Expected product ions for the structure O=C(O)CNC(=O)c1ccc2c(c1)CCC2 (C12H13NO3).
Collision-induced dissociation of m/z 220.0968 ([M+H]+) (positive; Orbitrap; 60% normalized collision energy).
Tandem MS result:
91.054 <431> C7H7+
115.055 <1000> C9H7+
116.062 <46> C9H8+
117.070 <152> C9H9+
135.081 <458>
145.065 <520> C10H9O+
